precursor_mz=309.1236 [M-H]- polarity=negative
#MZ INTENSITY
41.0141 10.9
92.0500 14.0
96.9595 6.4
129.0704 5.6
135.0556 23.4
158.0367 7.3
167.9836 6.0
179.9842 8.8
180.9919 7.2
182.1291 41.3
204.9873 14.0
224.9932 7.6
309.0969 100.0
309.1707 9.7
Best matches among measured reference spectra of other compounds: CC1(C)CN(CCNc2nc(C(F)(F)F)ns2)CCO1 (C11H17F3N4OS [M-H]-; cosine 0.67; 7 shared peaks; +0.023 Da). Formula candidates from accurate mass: C12H19N6O2P (+0.5 ppm), C13H18F4N2O2 (+1.4 ppm), C18H18N2O3 (-2.8 ppm), C12H23ClN2O5 (+4.3 ppm), C11H23N2O6P (+4.8 ppm); 20 CHNOPSFCl formulas within 5 ppm. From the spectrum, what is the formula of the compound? C18H18N2O3. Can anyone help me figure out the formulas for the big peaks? 158.0367 C10H6O2-, 135.0556 C7H7N2O-, 129.0704 C10H9-, 92.0500 C6H6N-. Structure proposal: c1(NC(=O)C2CCc3cc(C)ccc3O2)ccc(C(N)=O)cc1. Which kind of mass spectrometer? Orbitrap ID-X. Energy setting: NCE 20/45/60 merged.
